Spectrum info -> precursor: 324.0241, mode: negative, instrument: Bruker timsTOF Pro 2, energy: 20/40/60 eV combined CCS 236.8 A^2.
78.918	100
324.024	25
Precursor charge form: [M-H]-
Mass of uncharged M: 325.0314
Formula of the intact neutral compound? C14H16BrNO3
SMILES: CCN(CC1CC1)C(=O)c1cc(Br)cc(C(=O)O)c1
